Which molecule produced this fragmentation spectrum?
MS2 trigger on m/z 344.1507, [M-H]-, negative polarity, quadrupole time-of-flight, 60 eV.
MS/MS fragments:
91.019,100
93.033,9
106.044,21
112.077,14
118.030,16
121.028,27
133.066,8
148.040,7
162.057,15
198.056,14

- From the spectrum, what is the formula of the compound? C19H23NO5
- Annotation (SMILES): O=C(O)C1CCC(C(=O)N(Cc2ccc3c(c2)OCO3)CC2CC2)C1
